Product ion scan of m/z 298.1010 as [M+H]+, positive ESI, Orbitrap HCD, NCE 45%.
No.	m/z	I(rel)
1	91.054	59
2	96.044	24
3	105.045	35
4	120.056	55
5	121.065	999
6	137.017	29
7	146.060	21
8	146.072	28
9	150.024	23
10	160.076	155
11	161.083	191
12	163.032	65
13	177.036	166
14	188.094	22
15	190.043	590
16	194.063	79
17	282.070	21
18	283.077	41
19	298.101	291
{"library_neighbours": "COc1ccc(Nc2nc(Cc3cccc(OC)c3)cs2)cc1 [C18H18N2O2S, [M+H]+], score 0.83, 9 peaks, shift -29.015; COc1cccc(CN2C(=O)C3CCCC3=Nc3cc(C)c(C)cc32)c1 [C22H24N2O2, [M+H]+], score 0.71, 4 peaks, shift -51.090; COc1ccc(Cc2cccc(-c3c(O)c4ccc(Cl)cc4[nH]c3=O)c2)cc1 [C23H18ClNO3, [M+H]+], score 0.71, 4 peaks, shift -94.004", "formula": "C16H15N3OS", "smiles": "COc1cccc(Cc2csc(Nc3ccccn3)n2)c1"}
